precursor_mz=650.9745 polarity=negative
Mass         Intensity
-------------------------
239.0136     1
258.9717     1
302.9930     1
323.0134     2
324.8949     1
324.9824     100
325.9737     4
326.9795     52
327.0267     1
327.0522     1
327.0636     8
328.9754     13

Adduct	[2M-H]-
Neutral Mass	325.9895
Formula	C10H12Cl2N2O4S
Smiles	C1CN(S(=O)(=O)Nc2cc(O)c(Cl)cc2Cl)CCO1
Instrument	Bruker timsTOF Pro 2
Collision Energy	20 eV
Ccs	233.7
